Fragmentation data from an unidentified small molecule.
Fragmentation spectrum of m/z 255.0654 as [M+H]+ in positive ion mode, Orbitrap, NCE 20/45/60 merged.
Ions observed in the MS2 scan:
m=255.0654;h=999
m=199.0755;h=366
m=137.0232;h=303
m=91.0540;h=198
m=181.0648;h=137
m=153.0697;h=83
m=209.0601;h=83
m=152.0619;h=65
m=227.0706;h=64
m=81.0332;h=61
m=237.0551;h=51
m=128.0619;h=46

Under [M+H]+, neutral M equals 255.0654 - 1.0073 = 254.0581 Da.
Within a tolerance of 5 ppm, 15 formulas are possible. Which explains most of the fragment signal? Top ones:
C6H12FN4O4P +0.4 ppm, 100%
C15H10O4 +0.8 ppm, 100%
C10H13F3O2S -2.8 ppm, 77%
C7H14N2O6S +3.4 ppm, 62%
C10H11ClN4O2 +4.2 ppm, 76%
Fragment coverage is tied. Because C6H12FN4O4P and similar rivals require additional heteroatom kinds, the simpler C15H10O4 is chosen (+0.8 ppm; RDBE 11).
Peak-by-peak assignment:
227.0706 C14H11O3+, loss of carbon monoxide (CO)
209.0601 C14H9O2+, loss of CH2O2
199.0755 C13H11O2+, loss of C2O2
181.0648 C13H9O+, loss of C2H2O3
137.0232 C7H5O3+, loss of C8H6O
91.0540 C7H7+, loss of C8H4O4; benzyl/tropylium
81.0332 C5H5O+, loss of C10H6O3
It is Hispidol, C15H10O4; SMILES string O=C1C(=Cc2ccc(O)cc2)Oc2cc(O)ccc21.
NP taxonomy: Shikimates and Phenylpropanoids / Flavonoids
From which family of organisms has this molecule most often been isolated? Fabaceae
